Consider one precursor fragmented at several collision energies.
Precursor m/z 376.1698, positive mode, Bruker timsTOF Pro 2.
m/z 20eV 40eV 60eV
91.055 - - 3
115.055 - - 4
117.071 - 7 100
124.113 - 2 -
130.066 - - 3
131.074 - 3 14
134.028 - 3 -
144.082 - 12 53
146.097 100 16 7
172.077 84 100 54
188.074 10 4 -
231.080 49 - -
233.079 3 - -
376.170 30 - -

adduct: [M+H]+
fragments: 188.074 C8H14NO2S+; 172.077 C11H10NO+; 146.097 C10H12N+; 144.082 C10H10N+; 131.074 C9H9N+
formula: C19H25N3O3S
smiles: Cc1ccc2[nH]c(C(=O)NC3CCCN(S(=O)(=O)C4CC4)C3)cc2c1C
